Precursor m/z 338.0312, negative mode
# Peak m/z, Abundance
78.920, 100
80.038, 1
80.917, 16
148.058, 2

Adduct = [M-H]-
Formula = C14H15BrFN3O
Fragments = 78.920 Br-
Groups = tertiary amine; benzene ring; morpholine; imidazole; aryl fluoride; aryl bromide
Smiles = Fc1ccc(C2CN(Cc3ncc[nH]3)CCO2)cc1Br
Instrument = Bruker timsTOF Pro 2
Collision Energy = 60 eV
Ccs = 168.1
